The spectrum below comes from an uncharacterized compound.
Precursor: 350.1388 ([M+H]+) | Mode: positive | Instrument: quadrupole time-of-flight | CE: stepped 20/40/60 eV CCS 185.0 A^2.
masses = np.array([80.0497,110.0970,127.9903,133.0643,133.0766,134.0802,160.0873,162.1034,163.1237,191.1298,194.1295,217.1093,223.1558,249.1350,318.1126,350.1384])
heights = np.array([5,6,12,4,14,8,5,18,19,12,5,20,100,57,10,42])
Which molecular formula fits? C16H20ClN5O2
Molecular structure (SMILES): COCc1n[nH]c(C2CN(C(=O)c3cc(Cl)c[nH]3)CC2C2CC2)n1
